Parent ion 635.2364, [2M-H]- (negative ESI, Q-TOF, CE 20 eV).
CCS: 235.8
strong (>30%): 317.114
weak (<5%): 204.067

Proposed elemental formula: C16H18N2O5
Assigned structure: O=C(c1ccc2c(c1)CCN2C(C)=O)N1CCOCC1C(=O)O
